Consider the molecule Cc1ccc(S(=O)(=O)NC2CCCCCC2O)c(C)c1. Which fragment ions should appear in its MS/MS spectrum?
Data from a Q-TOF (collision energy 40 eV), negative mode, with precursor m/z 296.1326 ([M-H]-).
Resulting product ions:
> 30 %:
184.044 [C8H10NO2S-]
5–30 %:
105.071 [C8H9-] / 120.081 / 169.033 [C8H9O2S-]
≤ 5 %:
78.974 [HNO2S-] / 79.981 [H2NO2S-] / 296.133 [C15H22NO3S-]
CCS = 170.4
